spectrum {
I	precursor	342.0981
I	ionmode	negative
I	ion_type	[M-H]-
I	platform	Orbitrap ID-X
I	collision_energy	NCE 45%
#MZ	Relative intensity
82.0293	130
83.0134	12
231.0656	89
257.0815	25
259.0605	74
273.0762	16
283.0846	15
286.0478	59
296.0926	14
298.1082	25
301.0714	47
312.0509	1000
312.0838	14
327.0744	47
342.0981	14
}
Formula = C18H17NO6
Name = Usenamine A
Smiles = CC(=O)c1c(O)c(C)c(O)c2c1OC1=CC(=O)C(=C(C)N)C(=O)C12C
Reported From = Dolichousnea longissima
